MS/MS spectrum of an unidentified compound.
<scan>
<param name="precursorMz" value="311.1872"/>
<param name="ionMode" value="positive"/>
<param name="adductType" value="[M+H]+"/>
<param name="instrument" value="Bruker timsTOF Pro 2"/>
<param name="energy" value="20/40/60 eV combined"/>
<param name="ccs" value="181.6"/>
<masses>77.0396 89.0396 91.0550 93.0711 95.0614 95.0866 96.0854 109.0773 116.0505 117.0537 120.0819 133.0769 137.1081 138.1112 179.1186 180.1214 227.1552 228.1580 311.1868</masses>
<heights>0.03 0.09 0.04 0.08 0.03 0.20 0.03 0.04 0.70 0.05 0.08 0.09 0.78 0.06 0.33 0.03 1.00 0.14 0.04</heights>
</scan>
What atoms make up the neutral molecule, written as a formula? C18H22N4O. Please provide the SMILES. n1oc(C)nc1C1(NCc2ccc(C#N)cc2)CCCCCC1.
